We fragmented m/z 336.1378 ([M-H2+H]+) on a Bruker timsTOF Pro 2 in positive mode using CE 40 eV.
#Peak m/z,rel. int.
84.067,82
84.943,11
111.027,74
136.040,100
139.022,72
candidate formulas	C10H22F3N3O6 (+0.3 ppm), C16H23N3O3S (+0.5 ppm), C15H28ClNO3S (-4.9 ppm), C17H24NO4P (+5.6 ppm), C12H19N9OS (+8.4 ppm); 47 CHNOPSFCl formulas within 10 ppm
formula	C16H23N3O3S
smiles	CC(=O)N1CCN(C(=O)CCNC(=O)CCc2ccsc2)CC1
